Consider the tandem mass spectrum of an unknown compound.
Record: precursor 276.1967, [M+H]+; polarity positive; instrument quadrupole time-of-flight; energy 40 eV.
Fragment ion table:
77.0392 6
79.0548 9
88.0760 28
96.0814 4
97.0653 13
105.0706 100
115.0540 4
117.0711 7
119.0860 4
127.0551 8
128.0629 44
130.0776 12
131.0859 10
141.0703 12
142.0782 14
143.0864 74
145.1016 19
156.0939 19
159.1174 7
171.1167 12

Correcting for [M+H]+, the parent compound comes out at 276.1967 - 1.0073 = 275.1894 Da.
Within 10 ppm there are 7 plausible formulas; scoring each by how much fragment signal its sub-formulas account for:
C17H25NO2 +3.3 ppm, 95%
C10H22FN7O +8.9 ppm, 67%
C12H23F2N5 -9.9 ppm, 35%
Top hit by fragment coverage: C17H25NO2 [+3.3 ppm, RDBE 6]
Fragment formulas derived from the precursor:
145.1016 C11H13+, loss of C6H13NO2
143.0864 C11H11+, loss of C6H15NO2
128.0629 C10H8+, loss of C7H18NO2
105.0706 C8H9+, loss of C9H17NO2
88.0760 C4H10NO+, loss of C13H16O
Substructure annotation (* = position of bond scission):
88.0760 *NC(=O)C(C)C
So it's c1cccc(C)c1C1(CNC(=O)C(C)C)CCOCC1, which fits C17H25NO2.
